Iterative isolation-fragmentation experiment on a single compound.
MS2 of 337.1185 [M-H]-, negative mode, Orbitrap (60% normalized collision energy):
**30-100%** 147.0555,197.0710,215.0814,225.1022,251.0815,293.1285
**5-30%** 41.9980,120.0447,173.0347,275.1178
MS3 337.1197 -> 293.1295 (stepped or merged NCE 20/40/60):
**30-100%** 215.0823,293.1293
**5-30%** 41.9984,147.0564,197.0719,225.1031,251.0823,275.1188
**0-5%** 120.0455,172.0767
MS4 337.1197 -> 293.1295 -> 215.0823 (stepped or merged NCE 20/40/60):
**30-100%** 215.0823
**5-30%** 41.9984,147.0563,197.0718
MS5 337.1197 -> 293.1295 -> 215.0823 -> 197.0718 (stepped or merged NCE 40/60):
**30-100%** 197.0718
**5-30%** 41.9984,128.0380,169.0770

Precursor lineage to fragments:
C19H17N2O4- -(CO2)-> C18H17N2O2- -(C6H6)-> C12H11N2O2- -(H2O)-> C12H9N2O-
1. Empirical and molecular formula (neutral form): C19H18N2O4
2. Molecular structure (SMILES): Cc1ccc(NC(=O)c2ccccc2C(=O)O)cc1NC(=O)C1CC1
